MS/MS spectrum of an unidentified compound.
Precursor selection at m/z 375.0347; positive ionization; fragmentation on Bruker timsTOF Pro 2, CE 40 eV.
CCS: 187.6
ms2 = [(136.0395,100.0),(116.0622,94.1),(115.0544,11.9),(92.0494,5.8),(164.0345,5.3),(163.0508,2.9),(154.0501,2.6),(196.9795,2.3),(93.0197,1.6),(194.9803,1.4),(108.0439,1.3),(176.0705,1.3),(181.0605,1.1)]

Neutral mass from [M+H]+: 375.0347 - 1.0073 = 374.0274 Da.
The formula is C17H15BrN2O3 (+2.2 ppm, RDBE 11).
Given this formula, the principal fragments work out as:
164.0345 C8H6NO3+, loss of C9H10BrN
136.0395 C7H6NO2+, loss of C10H10BrNO
116.0622 C9H8+, loss of C8H8BrN2O3
115.0544 C9H7+, loss of C8H9BrN2O3
92.0494 C6H6N+, loss of C11H10BrNO3
The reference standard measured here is methyl 6-{[1-(4-bromophenyl)cyclopropyl]carbamoyl}pyridine-3-carboxylate, C17H15BrN2O3, COC(=O)c1ccc(C(=O)NC2(c3ccc(Br)cc3)CC2)nc1.
